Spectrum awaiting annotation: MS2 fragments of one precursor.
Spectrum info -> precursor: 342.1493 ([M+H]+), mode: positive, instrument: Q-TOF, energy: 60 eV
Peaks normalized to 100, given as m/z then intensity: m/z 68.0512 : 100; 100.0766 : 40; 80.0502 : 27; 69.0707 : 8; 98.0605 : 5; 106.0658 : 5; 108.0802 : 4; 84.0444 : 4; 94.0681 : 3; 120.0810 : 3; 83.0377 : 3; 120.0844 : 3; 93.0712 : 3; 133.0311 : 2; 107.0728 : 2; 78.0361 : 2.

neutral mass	341.1409
precursor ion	C15H24N3O4S+
fragments	100.0766 C5H10NO+, 98.0605 C5H8NO+, 80.0502 C5H6N+, 69.0707 C5H9+, 68.0512 C4H6N+
formula	C15H23N3O4S
rdbe	6
groups	methoxy, sulfonamide, pyrrolidine
smiles	COC1CC(c2nc(C3CC3)no2)N(S(=O)(=O)CCC2CC2)C1
name	3-cyclopropyl-5-[(2R,4S)-1-(2-cyclopropylethanesulfonyl)-4-methoxypyrrolidin-2-yl]-1,2,4-oxadiazole
